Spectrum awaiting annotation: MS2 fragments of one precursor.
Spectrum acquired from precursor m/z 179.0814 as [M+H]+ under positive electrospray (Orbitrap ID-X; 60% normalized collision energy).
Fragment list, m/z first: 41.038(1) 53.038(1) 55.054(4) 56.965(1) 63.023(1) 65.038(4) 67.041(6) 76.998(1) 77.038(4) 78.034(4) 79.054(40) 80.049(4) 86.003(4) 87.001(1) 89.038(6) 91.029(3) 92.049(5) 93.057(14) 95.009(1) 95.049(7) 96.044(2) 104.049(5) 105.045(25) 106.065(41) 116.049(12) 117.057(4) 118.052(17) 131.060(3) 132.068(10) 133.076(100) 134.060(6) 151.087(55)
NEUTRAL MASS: 178.0742
PRECURSOR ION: C9H11N2O2+
FRAGMENTS: 151.087 C8H11N2O+, 133.076 C8H9N2+, 132.068 C8H8N2+, 118.052 C7H6N2+, 116.049 C8H6N+, 106.065 C7H8N+, 105.045 C6H5N2+, 93.057 C6H7N+
NEUTRAL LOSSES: CO (carbon monoxide) to 151.087; CH2O2 (formic acid (or H2O + CO)) to 133.076; C3H6O2 (C3H6O2 (methyl acetate or propionic acid)) to 105.045
FORMULA: C9H10N2O2
RDBE: 6
GROUPS: carboxylic acid; aniline nitrogen; pyridine
SMILES: O=C(O)c1ccc2c(n1)CCCN2
